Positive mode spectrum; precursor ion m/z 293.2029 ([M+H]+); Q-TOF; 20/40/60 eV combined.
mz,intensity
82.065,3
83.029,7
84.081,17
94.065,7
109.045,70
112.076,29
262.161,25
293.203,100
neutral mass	292.1951
precursor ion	C17H26FN2O+
formula	C17H25FN2O
rdbe	6
groups	amide; tertiary amine; benzene ring; piperidine; aryl fluoride
smiles	CNC(=O)C1CCN(C(C)CCc2cccc(F)c2)CC1
